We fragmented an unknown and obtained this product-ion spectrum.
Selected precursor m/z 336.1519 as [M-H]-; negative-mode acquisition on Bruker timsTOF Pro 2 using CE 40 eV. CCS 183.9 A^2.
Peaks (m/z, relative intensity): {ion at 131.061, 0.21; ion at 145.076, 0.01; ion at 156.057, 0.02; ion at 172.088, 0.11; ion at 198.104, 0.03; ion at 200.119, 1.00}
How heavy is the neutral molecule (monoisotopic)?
337.1590
What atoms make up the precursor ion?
C20H19FN3O-
What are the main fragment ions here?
200.119 C12H14N3-; 172.088 C10H10N3-; 131.061 C8H7N2-
The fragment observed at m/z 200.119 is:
C12H14N3-
What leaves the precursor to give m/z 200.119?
C8H5FO
Neutral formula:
C20H20FN3O
RDBE:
12
Does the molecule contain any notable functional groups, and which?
amide, benzene ring, pyrrolidine, imidazole, aryl fluoride
Deduced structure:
Cc1ccc2[nH]c(C3CCCN3C(=O)Cc3ccc(F)cc3)nc2c1
Assigned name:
2-(4-fluorophenyl)-1-[2-(5-methyl-1H-1,3-benzodiazol-2-yl)pyrrolidin-1-yl]ethan-1-one
